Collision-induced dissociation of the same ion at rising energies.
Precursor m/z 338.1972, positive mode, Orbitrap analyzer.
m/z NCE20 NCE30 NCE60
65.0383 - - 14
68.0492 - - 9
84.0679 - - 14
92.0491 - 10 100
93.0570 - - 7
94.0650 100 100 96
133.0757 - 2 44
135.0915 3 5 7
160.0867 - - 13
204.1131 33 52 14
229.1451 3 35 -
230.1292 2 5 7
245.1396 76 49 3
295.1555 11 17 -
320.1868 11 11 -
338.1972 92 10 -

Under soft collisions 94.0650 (C6H8N+) leads; under hard collisions 92.0491 (C6H6N+) leads.
Question: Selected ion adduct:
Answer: [M+H]+
Question: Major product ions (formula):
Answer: 320.1868 C19H22N5+, 295.1555 C17H19N4O+, 245.1396 C13H17N4O+, 229.1451 C13H17N4+, 204.1131 C11H14N3O+, 160.0867 C9H10N3+, 133.0757 C8H9N2+, 94.0650 C6H8N+
Question: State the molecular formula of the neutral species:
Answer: C19H23N5O
Question: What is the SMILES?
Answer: Cc1cc(C(=O)N2CCN(Cc3cccnc3)CC2)nc(C2CC2)n1
